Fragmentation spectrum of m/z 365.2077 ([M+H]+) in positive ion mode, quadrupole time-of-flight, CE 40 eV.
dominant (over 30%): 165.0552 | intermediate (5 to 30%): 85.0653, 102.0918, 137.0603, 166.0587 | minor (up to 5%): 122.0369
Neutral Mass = 364.1998
Precursor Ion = C19H29N2O5+
Fragments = 165.0552 C9H9O3+, 137.0603 C8H9O2+, 122.0369 C7H6O2+, 102.0918 C5H12NO+, 85.0653 C5H9O+
Formula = C19H28N2O5
Rdbe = 7
Groups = amide, methoxy, benzene ring
Smiles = O(C)c1cc(OC)cc(C(=O)NC(C(=O)NCC2CCCO2)C(C)C)c1
